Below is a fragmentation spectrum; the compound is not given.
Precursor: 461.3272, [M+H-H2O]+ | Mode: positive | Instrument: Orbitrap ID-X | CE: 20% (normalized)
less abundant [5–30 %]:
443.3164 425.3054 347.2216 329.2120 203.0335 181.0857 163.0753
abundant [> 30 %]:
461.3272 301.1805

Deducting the [M+H-H2O]+ adduct from the precursor gives 461.3272 + 17.0033 = 478.3305 Da.
Accurate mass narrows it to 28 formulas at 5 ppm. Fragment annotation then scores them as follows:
C21H46N6O4S +0.8 ppm, 86%
C28H46O6 +2.2 ppm, 90%
C26H48F2O3S +2.6 ppm, 92%
C19H43FN10OS -4.4 ppm, 74%
Tied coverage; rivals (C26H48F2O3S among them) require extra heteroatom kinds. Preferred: C28H46O6, +2.2 ppm, RDBE 6.
Fragment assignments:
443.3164 C28H43O4+, loss of water (H2O)
425.3054 C28H41O3+, loss of two waters (H4O2)
347.2216 C21H31O4+, loss of C7H14O
329.2120 C21H29O3+, loss of C7H16O2
301.1805 C19H25O3+, loss of C9H20O2
181.0857 C10H13O3+, loss of C18H32O2
163.0753 C10H11O2+, loss of C18H34O3
Final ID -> CC(C)C(C)CC(O)C(C)(O)C1CCC2(O)C3=CC(=O)C4CC(O)C(O)CC4(C)C3CCC12C | C28H46O6
What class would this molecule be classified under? Bile acids, alcohols and derivatives
Taxonomic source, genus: Polyporus
